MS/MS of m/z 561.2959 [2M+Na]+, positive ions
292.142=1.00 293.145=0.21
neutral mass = 269.1528
formula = C16H19N3O
fragments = 292.142 C16H19N3NaO+
instrument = Bruker timsTOF Pro 2
collision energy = stepped 20/40/60 eV
ccs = 237.6
